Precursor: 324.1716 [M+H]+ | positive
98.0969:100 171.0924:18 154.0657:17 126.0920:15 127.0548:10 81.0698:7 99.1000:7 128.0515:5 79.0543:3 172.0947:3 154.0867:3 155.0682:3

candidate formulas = C12H21N9S (+0.8 ppm), C19H21N3O2 (+2.9 ppm), C16H25ClF3N (+4.8 ppm); 28 CHNOPSFCl formulas within 10 ppm
formula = C19H21N3O2
smiles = O=C(CN1CCCCCC1=O)Nc1ccc(-c2ccccc2)cn1
instrument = Bruker timsTOF Pro 2
collision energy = 60 eV
ccs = 182.6
